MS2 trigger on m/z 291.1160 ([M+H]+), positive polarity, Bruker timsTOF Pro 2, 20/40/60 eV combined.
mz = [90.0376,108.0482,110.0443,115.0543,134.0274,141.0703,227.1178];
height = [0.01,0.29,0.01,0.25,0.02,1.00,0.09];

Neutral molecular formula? C15H18N2O2S
Please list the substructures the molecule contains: urea; benzene ring
Tentative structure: N(CCS(C)=O)C(=O)NCc1ccc2ccccc2c1
